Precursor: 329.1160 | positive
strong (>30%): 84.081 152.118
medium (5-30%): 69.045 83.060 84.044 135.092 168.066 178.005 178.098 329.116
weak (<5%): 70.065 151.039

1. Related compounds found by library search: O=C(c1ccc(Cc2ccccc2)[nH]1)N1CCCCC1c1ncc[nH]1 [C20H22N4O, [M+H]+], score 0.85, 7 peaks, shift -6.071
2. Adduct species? [M+H]+
3. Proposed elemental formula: C17H17ClN4O
4. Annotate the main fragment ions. 152.118 C8H14N3+; 84.081 C5H10N+; 69.045 C3H5N2+
5. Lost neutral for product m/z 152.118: C9H4ClNO
6. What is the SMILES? C(=O)(c1cc2cc(Cl)ccc2[nH]1)N1CCCCC1c1ncc[nH]1
7. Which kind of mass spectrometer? Orbitrap ID-X
8. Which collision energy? NCE 30%
